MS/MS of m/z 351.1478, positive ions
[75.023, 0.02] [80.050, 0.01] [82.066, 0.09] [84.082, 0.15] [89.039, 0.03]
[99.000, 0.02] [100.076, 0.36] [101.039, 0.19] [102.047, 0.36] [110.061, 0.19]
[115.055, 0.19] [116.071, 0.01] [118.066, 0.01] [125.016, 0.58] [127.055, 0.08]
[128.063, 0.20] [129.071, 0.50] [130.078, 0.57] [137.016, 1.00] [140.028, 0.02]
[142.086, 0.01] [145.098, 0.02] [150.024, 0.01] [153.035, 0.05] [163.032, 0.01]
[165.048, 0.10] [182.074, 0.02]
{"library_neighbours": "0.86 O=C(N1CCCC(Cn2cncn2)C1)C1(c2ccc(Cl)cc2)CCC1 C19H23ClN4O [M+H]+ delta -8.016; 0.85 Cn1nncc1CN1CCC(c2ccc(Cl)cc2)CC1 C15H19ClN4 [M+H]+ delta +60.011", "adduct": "[M+H]+", "neutral_mass": "350.1397", "candidate_formulas": "C19H18F4N2 (-0.3 ppm), C18H23ClN2O3 (+2.3 ppm), C17H28Cl2O3 (-2.9 ppm), C15H27ClN2O3S (-7.3 ppm), C17H20F2N4S (+8.1 ppm); 74 CHNOPSFCl formulas within 10 ppm", "formula": "C18H23ClN2O3", "diagnostic_ions": "125.016 = chlorobenzyl; 84.082 = tetrahydropyridinium (piperidine type)", "rdbe": "8", "smiles": "CC(=O)N1CCCC(O)(C(=O)NCC2(c3ccc(Cl)cc3)CC2)C1", "instrument": "Bruker timsTOF Pro 2", "collision_energy": "60 eV", "ccs": "177.4"}
